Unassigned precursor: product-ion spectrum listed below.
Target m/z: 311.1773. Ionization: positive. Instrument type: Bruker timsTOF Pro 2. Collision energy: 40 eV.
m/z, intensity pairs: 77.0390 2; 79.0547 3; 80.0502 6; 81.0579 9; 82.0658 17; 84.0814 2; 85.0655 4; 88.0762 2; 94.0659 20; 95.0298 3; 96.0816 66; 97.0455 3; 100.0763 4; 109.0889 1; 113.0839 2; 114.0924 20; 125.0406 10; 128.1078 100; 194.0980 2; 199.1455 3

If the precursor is [M+H]+, then M = 311.1773 - 1.0073 = 310.1700 Da.
With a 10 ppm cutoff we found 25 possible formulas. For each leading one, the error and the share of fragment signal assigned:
C16H23FN2O3 +2.4 ppm, 99%
C16H26N2O2S -4.8 ppm, 96%
C14H20F2N6 -5.6 ppm, 95%
C19H22N2O2 +6.1 ppm, 98%
C9H20F2N8O2 +7.4 ppm, 95%
No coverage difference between C16H23FN2O3 and C19H22N2O2 was observed; formula = C16H23FN2O3 (+2.4 ppm, RDBE 6).
Explaining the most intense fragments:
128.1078 C7H14NO+, loss of C9H10FNO2
125.0406 C7H6FO+, loss of C9H18N2O2
114.0924 C6H12NO+, loss of C10H12FNO2
96.0816 C6H10N+, loss of C10H14FNO3
82.0658 C5H8N+, loss of C11H16FNO3
Annotation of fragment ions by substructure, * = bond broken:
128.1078 *CC1CC(OC)CN1C
125.0406 *COc1cccc(F)c1
114.0924 *C1CC(OC)CN1C
96.0816 *CC1CC(*)CN1C
We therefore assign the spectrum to COC1CC(CN(C)C(=O)COc2cccc(F)c2)N(C)C1, a compound of formula C16H23FN2O3.
